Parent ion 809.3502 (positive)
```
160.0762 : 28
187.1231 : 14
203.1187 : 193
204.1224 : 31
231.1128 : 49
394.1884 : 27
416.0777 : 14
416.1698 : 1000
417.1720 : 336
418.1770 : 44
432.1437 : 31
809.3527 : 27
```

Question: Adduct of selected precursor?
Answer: [2M+Na]+
Question: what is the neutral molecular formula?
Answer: C21H23N5O3
Question: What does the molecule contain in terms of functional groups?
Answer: amide; lactam; benzene ring; pyrazole
Question: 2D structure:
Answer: n1cc(C)cn1Cc1cc(C(=O)N(CC)C2CCN(c3ccccc3)C2=O)no1
Question: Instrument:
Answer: Bruker timsTOF Pro 2
Question: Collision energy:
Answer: 20/40/60 eV combined
Question: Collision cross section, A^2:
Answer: 265.9
